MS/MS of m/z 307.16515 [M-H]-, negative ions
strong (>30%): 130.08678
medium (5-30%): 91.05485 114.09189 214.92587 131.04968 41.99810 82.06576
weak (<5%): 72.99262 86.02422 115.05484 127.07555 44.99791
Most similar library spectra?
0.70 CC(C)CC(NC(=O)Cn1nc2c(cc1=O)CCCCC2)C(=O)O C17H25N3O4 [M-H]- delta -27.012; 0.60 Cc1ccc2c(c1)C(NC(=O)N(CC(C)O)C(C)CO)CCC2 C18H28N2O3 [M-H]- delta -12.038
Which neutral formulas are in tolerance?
C17H25FN2S (+0.6 ppm), C15H27F2O2P (+2.4 ppm), C16H24N2O4 (-3.8 ppm), C12H20N8O2 (+4.9 ppm); 10 CHNOPSFCl formulas within 5 ppm
Formula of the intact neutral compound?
C16H24N2O4
Predicted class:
Hybrid peptides
Natural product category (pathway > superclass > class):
Amino acids and Peptides; Small peptides
Substructures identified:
carboxylic acid, amide, alcohol, primary amine, benzene ring
State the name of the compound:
Bestatin
In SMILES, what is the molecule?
CC(C)CC(NC(=O)C(O)C(N)Cc1ccccc1)C(=O)O
What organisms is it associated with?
Streptomyces olivoreticuli, Streptomyces abikoensis
Instrument:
Orbitrap ID-X
Energy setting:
60% (normalized)
